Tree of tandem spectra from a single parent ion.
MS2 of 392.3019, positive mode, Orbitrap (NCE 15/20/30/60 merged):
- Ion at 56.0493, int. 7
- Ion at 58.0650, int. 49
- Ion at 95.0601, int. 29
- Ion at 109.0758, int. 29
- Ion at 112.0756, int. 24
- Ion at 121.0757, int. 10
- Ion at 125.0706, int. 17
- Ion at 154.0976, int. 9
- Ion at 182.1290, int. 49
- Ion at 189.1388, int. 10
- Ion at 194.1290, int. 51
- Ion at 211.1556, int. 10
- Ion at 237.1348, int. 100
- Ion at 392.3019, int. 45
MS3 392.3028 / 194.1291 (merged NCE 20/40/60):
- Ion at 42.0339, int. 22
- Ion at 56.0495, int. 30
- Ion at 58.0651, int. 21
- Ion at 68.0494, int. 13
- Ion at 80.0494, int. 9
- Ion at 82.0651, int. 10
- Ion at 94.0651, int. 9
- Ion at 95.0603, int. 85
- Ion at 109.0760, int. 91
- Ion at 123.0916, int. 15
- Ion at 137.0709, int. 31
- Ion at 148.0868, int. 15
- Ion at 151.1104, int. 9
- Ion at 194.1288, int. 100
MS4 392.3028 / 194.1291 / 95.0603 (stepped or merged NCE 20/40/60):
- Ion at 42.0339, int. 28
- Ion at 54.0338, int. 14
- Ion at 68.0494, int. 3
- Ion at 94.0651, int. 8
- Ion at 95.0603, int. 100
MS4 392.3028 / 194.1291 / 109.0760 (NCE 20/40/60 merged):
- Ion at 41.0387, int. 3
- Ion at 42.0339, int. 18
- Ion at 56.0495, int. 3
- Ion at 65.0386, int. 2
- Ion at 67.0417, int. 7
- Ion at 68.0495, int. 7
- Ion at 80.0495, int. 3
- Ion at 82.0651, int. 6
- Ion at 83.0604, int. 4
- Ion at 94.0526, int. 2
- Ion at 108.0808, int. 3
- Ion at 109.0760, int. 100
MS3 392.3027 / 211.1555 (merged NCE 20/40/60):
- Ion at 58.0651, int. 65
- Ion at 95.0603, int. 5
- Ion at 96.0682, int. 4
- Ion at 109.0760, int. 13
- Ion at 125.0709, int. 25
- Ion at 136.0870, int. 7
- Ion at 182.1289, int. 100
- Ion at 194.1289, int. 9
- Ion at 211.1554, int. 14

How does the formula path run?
C21H38N5O2+, minus C11H22N2O gives C10H16N3O+, minus C5H9NO gives C5H7N2+
C21H38N5O2+, minus C11H22N2O gives C10H16N3O+, minus C4H7NO gives C6H9N2+
C21H38N5O2+, minus C11H19NO gives C10H19N4O+
Which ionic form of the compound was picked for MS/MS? [M+H]+
Chemical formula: C21H37N5O2
Proposed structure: CCC1(CC)CCC(NC(=O)NCC2OCCN(C)C2c2cnn(C)c2)CC1
